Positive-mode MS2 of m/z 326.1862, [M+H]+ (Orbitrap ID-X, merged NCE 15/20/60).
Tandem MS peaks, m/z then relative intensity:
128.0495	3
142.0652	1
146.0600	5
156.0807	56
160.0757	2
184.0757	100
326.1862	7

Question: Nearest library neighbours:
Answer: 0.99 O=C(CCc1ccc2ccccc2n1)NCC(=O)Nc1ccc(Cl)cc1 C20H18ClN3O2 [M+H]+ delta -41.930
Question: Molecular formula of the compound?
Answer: C19H23N3O2
Question: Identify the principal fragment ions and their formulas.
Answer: 184.0757 C12H10NO+; 156.0807 C11H10N+; 146.0600 C9H8NO+
Question: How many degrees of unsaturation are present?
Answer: 10
Question: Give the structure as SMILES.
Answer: CNC(=O)C1CCN(C(=O)CCc2ccc3ccccc3n2)CC1
